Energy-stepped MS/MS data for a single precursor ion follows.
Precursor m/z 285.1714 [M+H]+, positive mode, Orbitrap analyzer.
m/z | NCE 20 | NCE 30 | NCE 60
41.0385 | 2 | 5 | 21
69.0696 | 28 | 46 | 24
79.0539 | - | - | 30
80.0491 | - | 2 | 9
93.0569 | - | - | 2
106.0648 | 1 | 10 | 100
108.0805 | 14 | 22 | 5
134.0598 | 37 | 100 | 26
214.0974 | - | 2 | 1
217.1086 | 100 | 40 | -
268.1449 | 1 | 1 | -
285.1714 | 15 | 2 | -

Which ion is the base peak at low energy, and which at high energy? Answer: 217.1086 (C11H13N4O+) and 106.0648 (C7H8N+), respectively.
FRAGMENTS: 217.1086 C11H13N4O+; 134.0598 C8H8NO+; 108.0805 C7H10N+; 106.0648 C7H8N+; 69.0696 C5H9+; 41.0385 C3H5+
FORMULA: C16H20N4O
SMILES: C1CC1C(C)n1cc(NC(=O)c2cc[nH]c2C2CC2)cn1
